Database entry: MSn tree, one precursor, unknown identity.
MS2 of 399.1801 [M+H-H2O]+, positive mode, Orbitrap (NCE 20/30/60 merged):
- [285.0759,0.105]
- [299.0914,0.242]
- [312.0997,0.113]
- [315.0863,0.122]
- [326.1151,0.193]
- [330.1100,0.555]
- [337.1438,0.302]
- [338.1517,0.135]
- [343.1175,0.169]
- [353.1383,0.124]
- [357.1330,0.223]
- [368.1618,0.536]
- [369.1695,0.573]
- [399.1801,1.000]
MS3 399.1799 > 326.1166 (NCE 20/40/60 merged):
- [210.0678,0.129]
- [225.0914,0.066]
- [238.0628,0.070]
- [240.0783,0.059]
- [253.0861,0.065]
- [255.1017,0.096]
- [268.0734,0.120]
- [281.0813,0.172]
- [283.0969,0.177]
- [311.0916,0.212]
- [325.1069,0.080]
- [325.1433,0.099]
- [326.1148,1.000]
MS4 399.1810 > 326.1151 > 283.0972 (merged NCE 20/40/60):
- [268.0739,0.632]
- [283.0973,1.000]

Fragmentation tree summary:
C23H27O6+ -(C4H9O)-> C19H18O5+ -(C2H3O)-> C17H15O4+
Neutral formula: C23H28O7
Natural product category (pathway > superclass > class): Shikimates and Phenylpropanoids / Lignans
Suggested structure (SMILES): OC1c2cc(OC)c(OC)c(OC)c2-c2c(cc3c(c2OC)OCO3)CC(C)C1C
Compound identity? Gomisin O
Isolated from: Schisandra chinensis, Schisandra sphenanthera, among others
